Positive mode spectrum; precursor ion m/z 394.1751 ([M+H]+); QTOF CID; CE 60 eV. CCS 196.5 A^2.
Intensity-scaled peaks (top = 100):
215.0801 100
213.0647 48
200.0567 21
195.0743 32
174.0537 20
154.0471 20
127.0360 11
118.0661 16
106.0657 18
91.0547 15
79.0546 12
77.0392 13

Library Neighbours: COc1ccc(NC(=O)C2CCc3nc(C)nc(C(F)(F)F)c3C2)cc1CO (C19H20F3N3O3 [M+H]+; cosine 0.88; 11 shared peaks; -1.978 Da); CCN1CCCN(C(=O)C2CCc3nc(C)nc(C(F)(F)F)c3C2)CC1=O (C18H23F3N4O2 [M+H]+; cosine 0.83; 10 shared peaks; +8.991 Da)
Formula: C20H22F3N3O2
Fragments: 215.0801 C10H10F3N2+, 200.0567 C9H7F3N2+, 174.0537 C8H7F3N+, 91.0547 C7H7+, 79.0546 C6H7+
Smiles: n1c(C)nc2c(c1C(F)(F)F)CC(C(=O)Nc1cccc(COCC)c1)CC2
Name: N-[3-(ethoxymethyl)phenyl]-2-methyl-4-(trifluoromethyl)-5,6,7,8-tetrahydroquinazoline-6-carboxamide
